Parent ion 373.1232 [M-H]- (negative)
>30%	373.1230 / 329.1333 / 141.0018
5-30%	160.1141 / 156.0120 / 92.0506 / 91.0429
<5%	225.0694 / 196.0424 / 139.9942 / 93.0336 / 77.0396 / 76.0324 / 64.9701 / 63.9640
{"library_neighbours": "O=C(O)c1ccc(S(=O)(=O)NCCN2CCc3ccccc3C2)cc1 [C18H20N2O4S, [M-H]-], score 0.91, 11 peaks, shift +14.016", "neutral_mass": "374.1300", "candidate_formulas": "C19H22N2O4S (+1.2 ppm), C21H23ClO4 (+5.3 ppm), C11H23FN4O7S (+8.9 ppm), C13H27O10P (-9.9 ppm); 115 CHNOPSFCl formulas within 10 ppm", "formula": "C19H22N2O4S", "fragments": "329.1333 C18H21N2O2S-, 225.0694 C10H13N2O2S-, 160.1141 C11H14N-, 156.0120 C6H6NO2S-, 141.0018 C6H5O2S-", "smiles": "c1(C(=O)O)ccc(S(=O)(=O)NCC(C)N2CCc3ccccc3C2)cc1", "instrument": "Bruker timsTOF Pro 2", "collision_energy": "20/40/60 eV combined", "ccs": "187.8"}
